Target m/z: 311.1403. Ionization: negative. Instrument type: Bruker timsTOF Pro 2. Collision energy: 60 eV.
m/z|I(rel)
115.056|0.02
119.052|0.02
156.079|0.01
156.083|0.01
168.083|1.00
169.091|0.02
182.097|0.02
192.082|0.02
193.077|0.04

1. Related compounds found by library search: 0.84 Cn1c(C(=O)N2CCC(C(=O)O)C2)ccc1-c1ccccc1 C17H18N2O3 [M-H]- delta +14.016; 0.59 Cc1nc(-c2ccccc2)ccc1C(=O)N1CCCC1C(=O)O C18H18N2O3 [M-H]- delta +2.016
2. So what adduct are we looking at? [M-H]-
3. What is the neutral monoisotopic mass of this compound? 312.1474
4. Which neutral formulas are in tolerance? C18H20N2O3 (+0.6 ppm), C11H20N8OS (-1.6 ppm), C13H29ClN2S2 (+4.8 ppm); 38 CHNOPSFCl formulas within 10 ppm
5. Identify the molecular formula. C18H20N2O3
6. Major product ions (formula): 193.077 C13H9N2-; 168.083 C12H10N-
7. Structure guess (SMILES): Cc1nc(-c2ccccc2)ccc1C(=O)NC1(CO)CCOC1
